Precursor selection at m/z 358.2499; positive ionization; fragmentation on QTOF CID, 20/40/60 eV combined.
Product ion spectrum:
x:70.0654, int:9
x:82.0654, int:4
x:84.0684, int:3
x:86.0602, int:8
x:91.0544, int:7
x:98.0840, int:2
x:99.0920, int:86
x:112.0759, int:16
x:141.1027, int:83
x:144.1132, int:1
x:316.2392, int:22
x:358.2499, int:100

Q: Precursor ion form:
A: [M+H]+
Q: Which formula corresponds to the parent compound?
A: C21H31N3O2
Q: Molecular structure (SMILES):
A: CC(=O)N1CCN(CC(=O)NCC2(c3ccccc3)CCCCC2)CC1
